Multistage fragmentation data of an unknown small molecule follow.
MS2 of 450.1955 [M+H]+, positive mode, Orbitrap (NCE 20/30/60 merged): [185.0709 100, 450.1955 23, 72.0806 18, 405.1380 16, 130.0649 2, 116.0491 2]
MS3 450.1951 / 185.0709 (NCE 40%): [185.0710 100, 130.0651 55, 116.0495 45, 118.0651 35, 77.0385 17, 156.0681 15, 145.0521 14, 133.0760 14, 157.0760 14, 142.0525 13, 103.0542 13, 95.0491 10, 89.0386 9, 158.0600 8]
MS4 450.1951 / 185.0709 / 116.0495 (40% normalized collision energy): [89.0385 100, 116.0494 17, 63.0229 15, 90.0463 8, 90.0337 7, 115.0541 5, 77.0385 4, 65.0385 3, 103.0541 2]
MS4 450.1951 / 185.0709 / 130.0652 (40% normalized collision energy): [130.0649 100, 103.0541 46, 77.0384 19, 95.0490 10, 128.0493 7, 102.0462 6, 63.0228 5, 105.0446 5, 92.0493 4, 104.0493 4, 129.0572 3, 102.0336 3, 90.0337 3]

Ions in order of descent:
C24H28N5O2S+, minus C13H19N3OS gives C11H9N2O+, minus C2HNO gives C9H8N+
1. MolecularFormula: C24H27N5O2S
2. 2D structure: COc1ccc(C)c2sc(N(CCN(C)C)C(=O)c3cnn(-c4ccccc4)c3C)nc12
